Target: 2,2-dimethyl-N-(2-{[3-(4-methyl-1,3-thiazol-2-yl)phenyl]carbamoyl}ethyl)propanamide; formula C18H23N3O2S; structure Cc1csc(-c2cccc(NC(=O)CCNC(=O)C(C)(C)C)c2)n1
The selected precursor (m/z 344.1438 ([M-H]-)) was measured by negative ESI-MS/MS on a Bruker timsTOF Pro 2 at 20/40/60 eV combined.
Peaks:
strong (>30%): 189.0495 [C10H9N2S-] 344.1446 [C18H22N3O2S-]
medium (5-30%): 117.0466 243.0603 [C13H11N2OS-]
weak (<5%): 100.0776 [C5H10NO-]
CCS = 192.8
